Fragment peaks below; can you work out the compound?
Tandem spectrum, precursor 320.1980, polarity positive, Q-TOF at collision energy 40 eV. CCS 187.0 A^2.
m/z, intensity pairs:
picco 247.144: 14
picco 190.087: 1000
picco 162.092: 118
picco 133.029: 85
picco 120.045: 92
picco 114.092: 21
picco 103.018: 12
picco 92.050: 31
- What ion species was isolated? [M+H]+
- What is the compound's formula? C17H25N3O3
- Best-matching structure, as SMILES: c1cc(C(=O)NCCC)cc(C(=O)N2CCCOC(CN)C2)c1
